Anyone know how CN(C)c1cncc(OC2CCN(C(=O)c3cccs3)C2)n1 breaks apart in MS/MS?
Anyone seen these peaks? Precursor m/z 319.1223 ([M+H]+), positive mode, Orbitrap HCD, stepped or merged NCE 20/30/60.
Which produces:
big peaks (>30%):
110.9897 [C5H3OS+]; 140.0817 [C6H10N3O+]; 319.1221 [C15H19N4O2S+]; 180.0477 [C9H10NOS+]
mid-size peaks (5-30%):
97.0632 [C4H7N3+]
small peaks (<5%):
112.0867 [C5H10N3+]; 122.0711 [C6H8N3+]
